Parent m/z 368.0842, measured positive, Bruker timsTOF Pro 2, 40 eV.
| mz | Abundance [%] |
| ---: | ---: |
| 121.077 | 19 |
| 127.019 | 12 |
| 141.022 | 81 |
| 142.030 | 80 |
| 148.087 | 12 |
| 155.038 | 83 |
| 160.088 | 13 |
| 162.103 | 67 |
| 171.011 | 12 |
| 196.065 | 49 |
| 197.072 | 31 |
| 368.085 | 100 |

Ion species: [M+H]+
What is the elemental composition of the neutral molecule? C16H18ClN3O3S
Major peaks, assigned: 162.103 C9H12N3+, 155.038 C7H8ClN2+, 141.022 C6H6ClN2+
Deduced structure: COc1ccc(S(=O)(=O)N2CCN(c3ccncc3Cl)CC2)cc1
